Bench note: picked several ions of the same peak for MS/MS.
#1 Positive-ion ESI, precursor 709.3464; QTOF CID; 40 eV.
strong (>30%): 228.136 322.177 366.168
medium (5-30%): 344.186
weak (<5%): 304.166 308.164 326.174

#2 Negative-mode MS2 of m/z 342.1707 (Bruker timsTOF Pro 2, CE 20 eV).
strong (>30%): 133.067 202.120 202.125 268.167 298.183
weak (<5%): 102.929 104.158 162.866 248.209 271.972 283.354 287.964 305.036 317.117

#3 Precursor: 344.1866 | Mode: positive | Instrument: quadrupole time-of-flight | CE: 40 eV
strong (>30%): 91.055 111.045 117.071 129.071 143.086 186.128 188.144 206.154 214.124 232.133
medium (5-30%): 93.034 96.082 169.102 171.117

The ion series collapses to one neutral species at 343.1786 from 709.3464 as [2M+Na]+; 343.1780 from 342.1707 as [M-H]-; 343.1793 from 344.1866 as [M+H]+.
formula	C20H25NO4
fragments	from the [M+H]+ precursor, 232.133 C14H18NO2+, 214.124 C14H16NO+, 188.144 C13H18N+, 129.071 C10H9+, 91.055 C7H7+
smiles	O=C(O)C1(C(=O)N2CCCC(CO)(Cc3ccccc3)C2)CC=CC1
